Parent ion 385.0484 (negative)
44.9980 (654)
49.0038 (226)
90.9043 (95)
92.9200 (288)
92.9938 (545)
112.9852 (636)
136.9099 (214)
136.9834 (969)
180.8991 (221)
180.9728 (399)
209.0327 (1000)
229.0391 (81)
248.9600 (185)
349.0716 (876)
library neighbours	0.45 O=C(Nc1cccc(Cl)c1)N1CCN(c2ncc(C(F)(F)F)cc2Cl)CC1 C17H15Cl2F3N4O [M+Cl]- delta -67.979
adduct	[M+Cl]-
neutral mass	350.0791
formula	C16H10F4N4O
precursor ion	C16H10ClF4N4O-
neutral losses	ClH (hydrogen chloride) to 349.0716
groups	amide, benzene ring, pyridine, pyrazole, trifluoromethyl, aryl fluoride
smiles	O=C(Nc1ccncc1)c1cnn(-c2ccccc2F)c1C(F)(F)F
instrument	Orbitrap ID-X, MSn scans merged into one pseudo-MS2
collision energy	stepped or merged NCE 15/20/40/60
